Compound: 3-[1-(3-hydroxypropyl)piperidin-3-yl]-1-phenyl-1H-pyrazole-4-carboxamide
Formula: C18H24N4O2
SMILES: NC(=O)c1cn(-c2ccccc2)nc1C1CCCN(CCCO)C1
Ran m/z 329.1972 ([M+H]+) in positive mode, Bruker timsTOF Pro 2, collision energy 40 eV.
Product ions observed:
Mass	Rel. Int.
329.198	67
312.172	100
310.156	23
294.161	13
283.157	15
268.145	77
266.129	32
254.130	42
253.122	27
238.101	16
237.104	41
225.105	25
211.124	32
210.107	23
209.108	63
128.108	23
Ion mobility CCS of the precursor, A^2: 181.8
